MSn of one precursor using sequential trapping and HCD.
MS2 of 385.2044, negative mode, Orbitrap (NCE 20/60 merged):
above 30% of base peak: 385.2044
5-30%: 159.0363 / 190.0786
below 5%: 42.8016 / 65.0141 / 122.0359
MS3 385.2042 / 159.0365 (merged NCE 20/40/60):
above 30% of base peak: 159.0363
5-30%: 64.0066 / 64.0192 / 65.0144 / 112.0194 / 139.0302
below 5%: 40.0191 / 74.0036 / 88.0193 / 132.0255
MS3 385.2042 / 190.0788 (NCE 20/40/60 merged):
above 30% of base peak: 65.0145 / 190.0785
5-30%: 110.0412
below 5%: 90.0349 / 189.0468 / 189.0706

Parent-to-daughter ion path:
C21H26FN4O2-, minus C12H22N2O2 gives C9H4FN2-
C21H26FN4O2-, minus C11H17NO2 gives C10H9FN3-
1. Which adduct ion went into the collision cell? [M-H]-
2. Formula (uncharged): C21H27FN4O2
3. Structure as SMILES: Cc1cc(NC(=O)CNC2CCCC23CCOCC3)n(-c2ccc(F)cc2)n1
